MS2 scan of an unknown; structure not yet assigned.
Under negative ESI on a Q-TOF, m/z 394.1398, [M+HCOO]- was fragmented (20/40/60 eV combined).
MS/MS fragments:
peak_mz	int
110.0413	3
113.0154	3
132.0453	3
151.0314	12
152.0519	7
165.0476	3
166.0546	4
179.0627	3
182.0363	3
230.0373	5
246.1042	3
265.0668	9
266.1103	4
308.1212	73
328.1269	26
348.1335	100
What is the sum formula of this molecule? C15H19F4N3O2. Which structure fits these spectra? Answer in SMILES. CC(=O)Nc1ccc(F)c(NCC(=O)N(CC(F)(F)F)C(C)C)c1.
